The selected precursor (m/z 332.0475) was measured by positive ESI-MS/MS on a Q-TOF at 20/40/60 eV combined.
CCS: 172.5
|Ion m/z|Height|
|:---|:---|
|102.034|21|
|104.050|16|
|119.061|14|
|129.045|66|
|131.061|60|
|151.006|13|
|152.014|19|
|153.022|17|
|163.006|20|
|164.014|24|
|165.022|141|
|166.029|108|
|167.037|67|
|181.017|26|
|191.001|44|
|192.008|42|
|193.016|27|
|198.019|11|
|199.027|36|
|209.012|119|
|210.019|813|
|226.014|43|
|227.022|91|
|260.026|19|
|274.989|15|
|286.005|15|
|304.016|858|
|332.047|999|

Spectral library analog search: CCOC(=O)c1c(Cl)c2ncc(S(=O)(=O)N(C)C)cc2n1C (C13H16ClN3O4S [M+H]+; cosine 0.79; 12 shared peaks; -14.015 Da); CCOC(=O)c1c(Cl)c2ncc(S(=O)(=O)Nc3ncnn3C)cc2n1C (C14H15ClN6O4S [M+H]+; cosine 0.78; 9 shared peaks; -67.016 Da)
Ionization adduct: [M+H]+
Possible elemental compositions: C12H14ClN3O4S (+2.6 ppm), C18H6F5N (-5.5 ppm), C12H15Cl2N5S (-6.9 ppm); 93 CHNOPSFCl formulas within 10 ppm
Provide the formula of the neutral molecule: C12H14ClN3O4S
Peak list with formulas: 304.016 C10H11ClN3O4S+, 209.012 C9H6ClN2O2+, 129.045 C8H5N2+
Functional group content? ester, sulfonamide, pyridine, aryl chloride
Name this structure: ethyl 3-chloro-1-methyl-6-(methylsulfamoyl)-1H-pyrrolo[3,2-b]pyridine-2-carboxylate
Any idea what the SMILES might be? CCOC(=O)c1c(Cl)c2ncc(S(=O)(=O)NC)cc2n1C
